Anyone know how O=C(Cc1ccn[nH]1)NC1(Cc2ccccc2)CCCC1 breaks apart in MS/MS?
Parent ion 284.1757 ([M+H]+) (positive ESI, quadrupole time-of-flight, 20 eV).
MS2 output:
        mass    Intensity          ion
--------------------------------------
     81.0447           17      C4H5N2+
     91.0547           10        C7H7+
    109.0401           64     C5H5N2O+
    126.0667          100     C5H8N3O+
    159.1175           11      C12H15+
    284.1770            2   C17H22N3O+
CCS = 167.6
